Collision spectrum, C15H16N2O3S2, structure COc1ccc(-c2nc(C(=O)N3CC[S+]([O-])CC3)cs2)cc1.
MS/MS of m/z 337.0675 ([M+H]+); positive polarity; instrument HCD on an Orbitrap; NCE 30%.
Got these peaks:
102.0372 ... 9 "C4H8NS+" / 236.0379 ... 100 / 319.0571 ... 5 "C15H15N2O2S2+"
